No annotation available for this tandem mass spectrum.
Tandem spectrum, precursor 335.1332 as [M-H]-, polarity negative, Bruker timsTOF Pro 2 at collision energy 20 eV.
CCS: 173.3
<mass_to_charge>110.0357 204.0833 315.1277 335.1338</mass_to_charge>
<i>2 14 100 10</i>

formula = C16H18F2N4O2
smiles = O=C(NCCc1n[nH]c(=O)[nH]1)C1(c2ccc(F)cc2F)CCCC1
